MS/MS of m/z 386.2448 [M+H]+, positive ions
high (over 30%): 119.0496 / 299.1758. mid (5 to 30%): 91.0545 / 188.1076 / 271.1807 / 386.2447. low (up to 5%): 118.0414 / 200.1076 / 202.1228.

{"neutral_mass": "385.2365", "formula": "C22H31N3O3", "diagnostic_ions": "91.0545 = benzyl/tropylium", "smiles": "O=C(C1CCCCN1C(=O)c1cccc(CN2CCCC2)c1)N1CCOCC1", "instrument": "Bruker timsTOF Pro 2", "collision_energy": "stepped 20/40/60 eV", "ccs": "189.8"}
